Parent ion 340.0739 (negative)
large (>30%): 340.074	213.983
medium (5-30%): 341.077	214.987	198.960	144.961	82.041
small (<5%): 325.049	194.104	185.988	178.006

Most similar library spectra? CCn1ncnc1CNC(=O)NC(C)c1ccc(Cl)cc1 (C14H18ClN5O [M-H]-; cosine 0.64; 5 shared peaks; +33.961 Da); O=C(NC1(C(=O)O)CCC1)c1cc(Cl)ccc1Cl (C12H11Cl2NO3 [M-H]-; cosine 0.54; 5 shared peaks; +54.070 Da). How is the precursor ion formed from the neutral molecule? [M-H]-. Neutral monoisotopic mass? 341.0810. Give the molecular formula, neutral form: C14H17Cl2N5O. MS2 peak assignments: 213.983 C9H6Cl2NO-; 144.961 C6H3Cl2-; 82.041 C3H4N3-. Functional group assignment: urea; benzene ring; aryl chloride. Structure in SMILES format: CC(NC(=O)N(C)Cc1ncnn1C)c1ccc(Cl)c(Cl)c1. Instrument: Bruker timsTOF Pro 2. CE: 20/40/60 eV combined. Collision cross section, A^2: 178.7.
